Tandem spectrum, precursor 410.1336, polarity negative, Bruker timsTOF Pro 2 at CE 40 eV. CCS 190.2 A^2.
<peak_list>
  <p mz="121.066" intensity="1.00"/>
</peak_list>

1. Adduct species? [M+HCOO]-
2. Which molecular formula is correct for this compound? C18H18F3N3O2
3. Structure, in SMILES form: Cc1cc(C)cc(OCC(O)Cn2nc(C(F)(F)F)c3cnccc32)c1
